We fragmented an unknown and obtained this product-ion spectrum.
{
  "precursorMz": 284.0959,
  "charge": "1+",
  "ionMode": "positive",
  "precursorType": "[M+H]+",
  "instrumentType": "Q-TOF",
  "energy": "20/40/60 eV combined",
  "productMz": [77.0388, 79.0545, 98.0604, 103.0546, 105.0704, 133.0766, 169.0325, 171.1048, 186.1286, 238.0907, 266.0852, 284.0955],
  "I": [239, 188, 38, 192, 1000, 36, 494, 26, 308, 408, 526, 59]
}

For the [M+H]+ case the neutral comes to 284.0959 - 1.0073 = 283.0886 Da.
Entry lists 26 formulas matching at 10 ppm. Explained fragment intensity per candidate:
C12H15FN3O2P +0.1 ppm, 91%
C11H11F2N5O2 +1.9 ppm, 91%
C13H17NO4S +2.8 ppm, 99%
C14H10FN5O +6.0 ppm, 79%
Record: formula C13H17NO4S; mass accuracy +2.8 ppm; RDBE 6; chosen by fragment support.
How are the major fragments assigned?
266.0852 C13H16NO3S+, loss of water (H2O)
238.0907 C12H16NO2S+, loss of formic acid (or H2O + CO) (CH2O2)
169.0325 C8H9O2S+, loss of C5H9NO2
105.0704 C8H9+, loss of C5H9NO4S
103.0546 C8H7+, loss of C5H11NO4S
98.0604 C5H8NO+, loss of C8H10O3S
77.0388 C6H5+, loss of C7H13NO4S; phenyl
Correct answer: Cc1ccc(S(=O)(=O)N2CCC(C(=O)O)C2)cc1C with formula C13H17NO4S
Note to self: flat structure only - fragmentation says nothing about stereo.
